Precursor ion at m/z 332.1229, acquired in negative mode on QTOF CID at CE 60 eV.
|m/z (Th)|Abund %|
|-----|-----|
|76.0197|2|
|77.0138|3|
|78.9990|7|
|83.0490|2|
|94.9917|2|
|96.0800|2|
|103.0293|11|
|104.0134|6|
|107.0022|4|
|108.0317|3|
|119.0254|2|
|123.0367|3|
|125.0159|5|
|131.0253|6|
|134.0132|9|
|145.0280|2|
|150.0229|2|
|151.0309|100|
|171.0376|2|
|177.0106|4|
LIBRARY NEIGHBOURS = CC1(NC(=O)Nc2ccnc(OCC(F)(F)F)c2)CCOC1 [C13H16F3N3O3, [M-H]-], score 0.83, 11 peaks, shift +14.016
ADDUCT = [M-H]-
FORMULA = C14H18F3N3O3
SMILES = CCC1COCCN1C(=O)Nc1ccnc(OCC(F)(F)F)c1
